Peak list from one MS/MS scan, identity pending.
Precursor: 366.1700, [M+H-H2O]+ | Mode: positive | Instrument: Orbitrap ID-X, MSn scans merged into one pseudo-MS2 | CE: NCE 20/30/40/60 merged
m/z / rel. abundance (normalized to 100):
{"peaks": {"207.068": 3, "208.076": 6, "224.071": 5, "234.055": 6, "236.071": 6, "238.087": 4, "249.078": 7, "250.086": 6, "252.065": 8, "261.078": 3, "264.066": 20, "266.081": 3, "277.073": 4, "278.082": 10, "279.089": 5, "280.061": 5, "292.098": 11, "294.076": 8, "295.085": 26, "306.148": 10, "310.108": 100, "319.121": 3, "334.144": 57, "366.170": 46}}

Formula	C22H25NO5
Groups	lactam, phenol, alcohol, methoxy, benzene ring, prenyl
Smiles	COc1ccc(C2(O)c3c(ccc(CC=C(C)C)c3O)NC(=O)C2OC)cc1
Name	peniprequinolone
Main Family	Trichocomaceae
